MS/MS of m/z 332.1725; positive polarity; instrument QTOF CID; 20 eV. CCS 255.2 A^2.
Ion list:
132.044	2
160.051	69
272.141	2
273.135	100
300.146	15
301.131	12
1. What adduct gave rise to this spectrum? [M+H]+
2. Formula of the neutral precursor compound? C16H21N5O3
3. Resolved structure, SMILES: CNC(=O)C1(COC)CCCN1C(=O)c1ccc2c(c1)nnn2C
